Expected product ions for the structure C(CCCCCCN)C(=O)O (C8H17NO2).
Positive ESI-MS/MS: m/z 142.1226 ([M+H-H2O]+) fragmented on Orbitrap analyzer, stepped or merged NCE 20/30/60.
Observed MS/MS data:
    44.013: 4
    54.034: 9
    55.018: 10 <C3H3O+>
    55.054: 24 <C4H7+>
    56.049: 8 <C3H6N+>
    57.033: 5 <C3H5O+>
    72.044: 12
    79.054: 20 <C6H7+>
    81.070: 16 <C6H9+>
    101.003: 100
    107.085: 10 <C8H11+>
    124.112: 6 <C8H14N+>
    142.123: 14 <C8H16NO+>
